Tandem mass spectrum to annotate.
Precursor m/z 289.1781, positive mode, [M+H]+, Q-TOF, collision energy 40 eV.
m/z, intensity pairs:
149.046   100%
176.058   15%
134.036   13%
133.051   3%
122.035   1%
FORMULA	C14H20N6O
GROUPS	amide, pyrazole
SMILES	CC(C)CC1CC1NC(=O)c1cnn(C)c1-n1cnnc1
